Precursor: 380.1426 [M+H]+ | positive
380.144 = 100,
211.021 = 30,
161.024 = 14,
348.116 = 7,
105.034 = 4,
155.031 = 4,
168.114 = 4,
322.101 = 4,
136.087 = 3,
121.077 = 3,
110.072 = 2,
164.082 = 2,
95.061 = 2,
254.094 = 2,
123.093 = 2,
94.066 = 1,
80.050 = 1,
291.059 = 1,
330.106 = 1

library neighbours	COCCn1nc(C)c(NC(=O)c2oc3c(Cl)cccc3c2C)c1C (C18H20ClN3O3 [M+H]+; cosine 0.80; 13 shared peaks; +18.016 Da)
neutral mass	379.1344
candidate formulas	C18H19F2N3O4 (+2.5 ppm), C19H26NO3PS (-4.7 ppm), C18H20ClF2N5 (-5.8 ppm), C13H19F6N3O3 (+6.0 ppm), C14H21F3N5O2P (-8.4 ppm); 111 CHNOPSFCl formulas within 10 ppm
formula	C18H19F2N3O4
groups	amide, methoxy, benzene ring, furan, pyrazole
smiles	COCCn1nc(C)c(NC(=O)c2cc3ccc(OC(F)F)cc3o2)c1C
instrument	Bruker timsTOF Pro 2
collision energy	stepped 20/40/60 eV
ccs	197.9
